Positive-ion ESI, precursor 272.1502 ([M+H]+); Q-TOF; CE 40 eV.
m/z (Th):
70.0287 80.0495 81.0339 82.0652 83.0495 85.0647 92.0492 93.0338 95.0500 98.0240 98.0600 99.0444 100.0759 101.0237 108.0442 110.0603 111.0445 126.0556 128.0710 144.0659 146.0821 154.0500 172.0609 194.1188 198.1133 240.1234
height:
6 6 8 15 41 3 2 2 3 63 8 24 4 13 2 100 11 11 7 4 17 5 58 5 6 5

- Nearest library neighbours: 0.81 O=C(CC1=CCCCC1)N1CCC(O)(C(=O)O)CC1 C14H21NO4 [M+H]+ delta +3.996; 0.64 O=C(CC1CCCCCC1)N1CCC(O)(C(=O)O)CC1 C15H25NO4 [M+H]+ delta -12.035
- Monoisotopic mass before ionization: 271.1420
- Candidate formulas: C14H17N5O (-1.4 ppm), C13H21NO5 (+3.5 ppm), C14H22FNOS (+8.5 ppm); 14 CHNOPSFCl formulas within 10 ppm
- Based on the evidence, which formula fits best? C13H21NO5
- Peak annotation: 172.0609 C7H10NO4+; 110.0603 C6H8NO+; 99.0444 C5H7O2+; 98.0240 C4H4NO2+; 83.0495 C5H7O+
- Which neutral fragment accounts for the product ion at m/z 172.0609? C6H12O
- 2D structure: COC1(CC(=O)N2CCC(O)(C(=O)O)CC2)CCC1
